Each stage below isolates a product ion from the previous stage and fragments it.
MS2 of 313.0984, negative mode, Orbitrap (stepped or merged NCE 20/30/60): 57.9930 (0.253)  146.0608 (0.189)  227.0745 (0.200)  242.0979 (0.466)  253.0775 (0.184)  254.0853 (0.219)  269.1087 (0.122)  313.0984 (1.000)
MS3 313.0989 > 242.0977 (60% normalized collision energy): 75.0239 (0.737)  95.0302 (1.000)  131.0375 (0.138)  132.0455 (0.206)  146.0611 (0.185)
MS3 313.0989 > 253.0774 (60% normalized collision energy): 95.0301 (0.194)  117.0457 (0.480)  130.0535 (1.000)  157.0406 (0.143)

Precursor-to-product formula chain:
C17H14FN2O3- -(C2HNO2)-> C15H13FNO-
C17H14FN2O3- -(C2H4O2)-> C15H10FN2O-
Precursor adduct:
[M-H]-
What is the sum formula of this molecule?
C17H15FN2O3
Predicted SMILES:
Cn1cc(C=CC(=O)c2cccc(F)c2)cc1C=CC(=O)NO
